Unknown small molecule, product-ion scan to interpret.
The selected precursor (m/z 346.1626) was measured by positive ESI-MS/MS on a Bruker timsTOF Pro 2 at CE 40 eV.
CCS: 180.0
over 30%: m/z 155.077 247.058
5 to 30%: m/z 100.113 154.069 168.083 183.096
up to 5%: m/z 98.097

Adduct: [M+H]+
Fragments: 247.058 C9H15N2O2S2+, 155.077 C8H13NS+, 100.113 C6H14N+
Formula: C15H27N3O2S2
Rdbe: 4
Smiles: CC1CCCN(S(=O)(=O)NCCc2nc(C(C)(C)C)cs2)C1
